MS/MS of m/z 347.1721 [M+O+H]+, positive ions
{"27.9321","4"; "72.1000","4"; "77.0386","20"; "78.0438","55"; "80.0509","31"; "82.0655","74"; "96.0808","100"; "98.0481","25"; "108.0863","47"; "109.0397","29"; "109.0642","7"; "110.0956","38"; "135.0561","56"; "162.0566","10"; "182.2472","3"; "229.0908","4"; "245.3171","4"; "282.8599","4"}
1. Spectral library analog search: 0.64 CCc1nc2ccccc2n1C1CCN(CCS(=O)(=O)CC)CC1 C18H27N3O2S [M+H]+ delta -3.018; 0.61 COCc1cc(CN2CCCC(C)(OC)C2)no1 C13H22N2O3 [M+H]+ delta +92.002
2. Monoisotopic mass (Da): 330.1692
3. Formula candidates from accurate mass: C17H22N4O3 (+2.2 ppm), C11H24F2N4O5 (-4.7 ppm), C16H26O7 (+6.2 ppm), C10H27FN6OS2 (+8.3 ppm), C10H27N4O6P (+9.4 ppm); 38 CHNOPSFCl formulas within 10 ppm
4. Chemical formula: C17H22N4O3
5. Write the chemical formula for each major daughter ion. 135.0561 C7H7N2O+; 110.0956 C7H12N+; 96.0808 C6H10N+; 82.0655 C5H8N+; 80.0509 C5H6N+
6. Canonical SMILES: Cc1occc1-c1cc(NC(=O)N2CCC3CCC(C2)N3C)no1
7. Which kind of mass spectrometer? Bruker timsTOF Pro 2
8. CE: 60 eV
9. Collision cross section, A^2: 184.8
